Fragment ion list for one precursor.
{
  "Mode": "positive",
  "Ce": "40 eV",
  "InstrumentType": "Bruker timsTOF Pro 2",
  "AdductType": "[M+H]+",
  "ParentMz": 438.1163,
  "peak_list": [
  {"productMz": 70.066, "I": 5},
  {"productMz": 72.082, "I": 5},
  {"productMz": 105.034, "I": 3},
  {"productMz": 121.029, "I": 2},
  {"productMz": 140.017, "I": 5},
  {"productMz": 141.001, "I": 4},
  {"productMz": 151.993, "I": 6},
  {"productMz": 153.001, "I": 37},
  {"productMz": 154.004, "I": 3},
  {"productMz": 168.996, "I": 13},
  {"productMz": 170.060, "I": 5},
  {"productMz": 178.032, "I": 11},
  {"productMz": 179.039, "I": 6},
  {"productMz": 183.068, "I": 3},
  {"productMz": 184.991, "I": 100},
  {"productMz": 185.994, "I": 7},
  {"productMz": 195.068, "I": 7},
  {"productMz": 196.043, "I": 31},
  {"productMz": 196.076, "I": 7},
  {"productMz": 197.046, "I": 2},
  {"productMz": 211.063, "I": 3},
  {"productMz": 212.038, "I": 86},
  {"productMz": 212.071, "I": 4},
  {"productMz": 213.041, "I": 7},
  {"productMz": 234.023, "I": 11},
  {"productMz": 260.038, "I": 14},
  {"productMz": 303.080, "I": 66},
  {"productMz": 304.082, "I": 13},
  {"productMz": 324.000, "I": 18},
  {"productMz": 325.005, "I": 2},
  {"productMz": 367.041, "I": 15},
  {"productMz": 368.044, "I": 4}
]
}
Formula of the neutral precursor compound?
C19H23N3O5S2
Structure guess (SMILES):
O=S(=O)(c1cccc(C(=O)Nc2ccc(S(=O)(=O)N3CCCC3)cc2)c1)N(C)C
